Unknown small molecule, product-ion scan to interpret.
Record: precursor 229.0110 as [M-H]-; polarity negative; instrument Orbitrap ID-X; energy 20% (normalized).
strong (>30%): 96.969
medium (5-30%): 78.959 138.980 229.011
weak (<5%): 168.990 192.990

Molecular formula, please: C5H11O8P
State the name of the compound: ribose-5-phosphate
Can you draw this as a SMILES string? O=CC(O)C(O)C(O)COP(=O)(O)O
Family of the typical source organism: Enterobacteriaceae
